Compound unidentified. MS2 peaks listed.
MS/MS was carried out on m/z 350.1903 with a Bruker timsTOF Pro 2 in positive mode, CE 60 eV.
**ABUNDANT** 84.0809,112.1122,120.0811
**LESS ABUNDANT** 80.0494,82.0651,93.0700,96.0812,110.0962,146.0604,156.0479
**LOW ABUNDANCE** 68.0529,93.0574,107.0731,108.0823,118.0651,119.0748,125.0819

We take [M+H]+, so the intact neutral weighs 350.1903 - 1.0073 = 349.1830 Da.
The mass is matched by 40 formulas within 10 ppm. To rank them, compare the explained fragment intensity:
C18H27N3O2S +1.8 ppm, 97%
C13H28ClN7S +4.2 ppm, 96%
C23H24FNO -3.3 ppm, 94%
C20H25F2NO2 -6.6 ppm, 94%
C18H24FN3O3 +8.2 ppm, 94%
The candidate C18H27N3O2S wins on explained fragment intensity; error +1.8 ppm, RDBE 7.
Observed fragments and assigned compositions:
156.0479 C7H10NOS+, loss of C11H18N2O
146.0604 C9H8NO+, loss of C9H20N2OS
120.0811 C8H10N+, loss of C10H18N2O2S
112.1122 C7H14N+, loss of C11H14N2O2S
84.0809 C5H10N+, loss of C13H18N2O2S; tetrahydropyridinium (piperidine type)
Explained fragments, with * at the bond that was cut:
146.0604 *CC(=O)Nc1ccc(C)cc1
112.1122 *C1CCCN(CC)C1
The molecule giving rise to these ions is CCN1CCCC(NC(=O)CSCC(=O)Nc2ccc(C)cc2)C1 (C18H27N3O2S).
